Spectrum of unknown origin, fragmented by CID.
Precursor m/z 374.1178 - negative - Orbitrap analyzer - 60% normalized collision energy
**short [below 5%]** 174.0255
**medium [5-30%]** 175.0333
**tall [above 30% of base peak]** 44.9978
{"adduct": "[M+HCOO]-", "formula": "C17H19N3O2S", "groups": "amide; methoxy; benzene ring; imidazole; thiazole", "smiles": "COCCNC(=O)CCc1csc2nc(-c3ccccc3)cn12"}
